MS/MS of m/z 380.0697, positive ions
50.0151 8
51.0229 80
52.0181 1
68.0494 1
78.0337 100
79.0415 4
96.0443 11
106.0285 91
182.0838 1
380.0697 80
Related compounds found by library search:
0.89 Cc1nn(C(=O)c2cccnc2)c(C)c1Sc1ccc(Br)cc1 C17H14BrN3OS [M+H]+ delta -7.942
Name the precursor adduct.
[M+H]+
Exact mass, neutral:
379.0627
Candidate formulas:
C19H13N3O4S (-0.7 ppm), C9H16F6NO6P (+1.3 ppm), C14H16F3N3O2S2 (-3.1 ppm), C12H15F6N3S2 (+3.3 ppm), C15H20F2NO2PS2 (-4.5 ppm); 78 CHNOPSFCl formulas within 5 ppm
Candidate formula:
C19H13N3O4S
Ring/double-bond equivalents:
15
What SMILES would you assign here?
O=C(Oc1ccc(NC2=NS(=O)(=O)c3ccccc32)cc1)c1cccnc1
Instrument:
Orbitrap ID-X, MSn scans merged into one pseudo-MS2
Energy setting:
NCE 20/40/45/60 merged
